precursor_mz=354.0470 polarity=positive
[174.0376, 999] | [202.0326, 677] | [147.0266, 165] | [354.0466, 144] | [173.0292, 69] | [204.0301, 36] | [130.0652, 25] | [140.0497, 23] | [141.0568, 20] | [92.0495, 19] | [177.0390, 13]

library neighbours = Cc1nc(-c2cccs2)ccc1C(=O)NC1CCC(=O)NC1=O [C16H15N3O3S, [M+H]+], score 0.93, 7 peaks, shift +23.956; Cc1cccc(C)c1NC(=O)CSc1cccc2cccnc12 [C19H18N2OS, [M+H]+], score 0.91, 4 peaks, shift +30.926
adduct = [M+H]+
neutral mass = 353.0390
candidate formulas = C11H3F4N9O (+0.2 ppm), C12H16FNO6S2 (-1.7 ppm), C18H12ClN3OS (+2.2 ppm), C15H10ClF2N3O3 (+5.2 ppm); 124 CHNOPSFCl formulas within 10 ppm
formula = C18H12ClN3OS
fragments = 202.0326 C11H8NOS+, 174.0376 C10H8NS+, 173.0292 C10H7NS+
name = N-(4-chloro-3-cyanophenyl)-2-methyl-6-(thiophen-2-yl)pyridine-3-carboxamide
smiles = Cc1nc(-c2cccs2)ccc1C(=O)Nc1ccc(Cl)c(C#N)c1
instrument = Bruker timsTOF Pro 2
collision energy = 40 eV
ccs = 189.7
